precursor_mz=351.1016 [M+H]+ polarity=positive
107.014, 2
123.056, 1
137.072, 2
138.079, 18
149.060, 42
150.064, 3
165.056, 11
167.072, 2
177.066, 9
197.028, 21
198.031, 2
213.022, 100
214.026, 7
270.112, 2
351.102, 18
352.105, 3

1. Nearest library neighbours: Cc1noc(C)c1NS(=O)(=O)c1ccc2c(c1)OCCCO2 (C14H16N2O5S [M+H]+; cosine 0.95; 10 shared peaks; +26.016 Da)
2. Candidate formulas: C16H15F5O3 (+0.5 ppm), C16H18N2O5S (+1.9 ppm), C13H20Cl2N4O3 (+8.8 ppm); 113 CHNOPSFCl formulas within 10 ppm
3. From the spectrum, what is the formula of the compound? C16H18N2O5S
4. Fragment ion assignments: 213.022 C9H9O4S+; 197.028 C9H9O3S+; 149.060 C9H9O2+
5. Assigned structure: Cc1noc(C2CC2)c1NS(=O)(=O)c1ccc2c(c1)OCCCO2
6. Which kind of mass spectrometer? Bruker timsTOF Pro 2
7. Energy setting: 20 eV
8. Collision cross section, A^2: 179.7
